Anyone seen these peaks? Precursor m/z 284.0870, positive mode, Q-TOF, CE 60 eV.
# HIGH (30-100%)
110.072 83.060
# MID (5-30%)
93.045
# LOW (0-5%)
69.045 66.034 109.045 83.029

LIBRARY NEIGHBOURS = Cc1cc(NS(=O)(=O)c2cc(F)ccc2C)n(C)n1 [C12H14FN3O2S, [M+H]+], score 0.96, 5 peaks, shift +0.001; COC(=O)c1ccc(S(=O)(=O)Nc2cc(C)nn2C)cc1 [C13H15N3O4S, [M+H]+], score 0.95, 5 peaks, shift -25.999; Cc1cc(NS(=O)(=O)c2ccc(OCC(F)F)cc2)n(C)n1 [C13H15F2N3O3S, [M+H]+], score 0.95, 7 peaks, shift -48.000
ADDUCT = [M+H]+
NEUTRAL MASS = 283.0791
FORMULA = C12H14FN3O2S
FRAGMENTS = 110.072 C5H8N3+; 93.045 C5H5N2+; 83.060 C4H7N2+
DIAGNOSTIC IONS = 109.045 = fluorobenzyl
GROUPS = sulfonamide, benzene ring, pyrazole, aryl fluoride
SMILES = Cc1cc(NS(=O)(=O)c2ccc(C)c(F)c2)n(C)n1
